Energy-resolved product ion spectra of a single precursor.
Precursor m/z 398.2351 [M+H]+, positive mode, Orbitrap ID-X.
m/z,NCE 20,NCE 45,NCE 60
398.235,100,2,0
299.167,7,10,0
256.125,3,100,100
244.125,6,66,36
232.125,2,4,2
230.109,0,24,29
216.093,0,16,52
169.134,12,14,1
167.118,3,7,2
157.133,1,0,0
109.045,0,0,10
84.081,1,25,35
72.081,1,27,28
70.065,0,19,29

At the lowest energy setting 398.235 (C22H29FN5O+) is the base peak; at the highest, 256.125 (C15H15FN3+) is.
- What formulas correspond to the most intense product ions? 256.125 C15H15FN3+; 244.125 C14H15FN3+; 230.109 C13H13FN3+; 216.093 C12H11FN3+; 169.134 C9H17N2O+; 84.081 C5H10N+; 72.081 C4H10N+; 70.065 C4H8N+
- Molecular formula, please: C22H28FN5O
- Any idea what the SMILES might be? O=C(CN1CCCN(c2ccnc(Cc3ccc(F)cc3)n2)CC1)N1CCCC1
